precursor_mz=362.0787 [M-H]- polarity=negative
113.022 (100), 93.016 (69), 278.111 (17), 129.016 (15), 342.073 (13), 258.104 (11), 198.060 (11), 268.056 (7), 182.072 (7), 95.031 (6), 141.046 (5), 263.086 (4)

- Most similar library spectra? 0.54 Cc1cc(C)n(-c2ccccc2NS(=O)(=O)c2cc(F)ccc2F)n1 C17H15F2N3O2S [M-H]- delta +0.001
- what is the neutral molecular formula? C17H15F2N3O2S
- Neutral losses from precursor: FH (hydrogen fluoride) to 342.073
- Suggested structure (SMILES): Cc1cc(C)n(-c2ccccc2NS(=O)(=O)c2c(F)cccc2F)n1
- Instrument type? Bruker timsTOF Pro 2
- Collision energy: 40 eV
- CCS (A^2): 176.7
